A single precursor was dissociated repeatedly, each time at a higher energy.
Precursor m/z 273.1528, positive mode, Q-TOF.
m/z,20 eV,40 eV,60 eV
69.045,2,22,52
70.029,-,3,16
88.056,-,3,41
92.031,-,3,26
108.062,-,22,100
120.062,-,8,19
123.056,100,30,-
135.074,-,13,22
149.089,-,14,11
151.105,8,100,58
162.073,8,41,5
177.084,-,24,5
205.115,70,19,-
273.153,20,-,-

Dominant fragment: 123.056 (C6H7N2O+) at low energy, 108.062 (C4H8F2N+) at high energy.
Adduct: [M+H]+
Fragments: 205.115 C9H15F2N2O+, 177.084 C7H11F2N2O+, 162.073 C7H10F2NO+, 151.105 C6H13F2N2+, 149.089 C6H11F2N2+, 135.074 C5H9F2N2+, 123.056 C6H7N2O+, 120.062 C5H8F2N+
Formula: C12H18F2N4O
Name: 1-[4-(2,2-difluoroethyl)piperazin-1-yl]-3-(1H-pyrazol-1-yl)propan-1-one
Smiles: O=C(CCn1cccn1)N1CCN(CC(F)F)CC1
